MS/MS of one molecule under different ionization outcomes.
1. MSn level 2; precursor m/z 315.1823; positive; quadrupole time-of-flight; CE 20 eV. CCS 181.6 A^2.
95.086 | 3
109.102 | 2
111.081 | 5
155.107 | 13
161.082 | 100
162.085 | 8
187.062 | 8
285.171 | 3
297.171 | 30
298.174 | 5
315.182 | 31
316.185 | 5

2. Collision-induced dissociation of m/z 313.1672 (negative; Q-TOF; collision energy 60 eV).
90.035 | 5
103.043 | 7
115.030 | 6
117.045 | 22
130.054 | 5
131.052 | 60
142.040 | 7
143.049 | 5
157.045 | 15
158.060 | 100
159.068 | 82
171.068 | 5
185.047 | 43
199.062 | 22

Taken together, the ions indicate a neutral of 314.1750 from 315.1823 as [M+H]+, 314.1745 from 313.1672 as [M-H]-.
Q: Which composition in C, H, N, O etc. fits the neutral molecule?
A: C17H22N4O2
Q: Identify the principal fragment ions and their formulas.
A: from the [M-H]- precursor, 199.062 C10H7N4O-, 185.047 C9H5N4O-, 159.068 C8H7N4-, 158.060 C10H8NO-, 142.040 C8H4N3-
Q: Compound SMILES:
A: CCC1CC(CC(=O)Nc2cccc(-c3nnc[nH]3)c2)CCO1
